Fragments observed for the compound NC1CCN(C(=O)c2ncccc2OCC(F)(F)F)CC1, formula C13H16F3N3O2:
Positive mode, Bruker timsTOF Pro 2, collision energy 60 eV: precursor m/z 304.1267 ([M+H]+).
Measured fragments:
75.010	23	C5HN+
76.019	164
78.035	127
84.025	598
84.081	95	C5H10N+
96.025	626
101.020	79
108.025	71
112.020	123
128.031	214
136.020	70	C7H3FNO+
156.027	903
176.033	999	C7H5F3NO+
